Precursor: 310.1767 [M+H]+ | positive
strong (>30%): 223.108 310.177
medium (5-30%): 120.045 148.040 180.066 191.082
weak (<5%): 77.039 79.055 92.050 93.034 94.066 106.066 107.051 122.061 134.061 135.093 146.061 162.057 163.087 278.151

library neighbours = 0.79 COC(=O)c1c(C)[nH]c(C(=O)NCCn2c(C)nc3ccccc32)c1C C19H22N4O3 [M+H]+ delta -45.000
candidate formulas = C15H29ClFNS (+0.3 ppm), C15H23N3O4 (+1.8 ppm), C12H24FN3O5 (-1.9 ppm), C13H25F2N3OS (+2.5 ppm); 21 CHNOPSFCl formulas within 10 ppm
formula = C15H23N3O4
fragments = 223.108 C11H15N2O3+; 148.040 C8H6NO2+; 120.045 C7H6NO+
smiles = CCCNC(=O)CN1CCC(c2ocnc2C(=O)OC)CC1
instrument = Bruker timsTOF Pro 2
collision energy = stepped 20/40/60 eV
ccs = 180.1
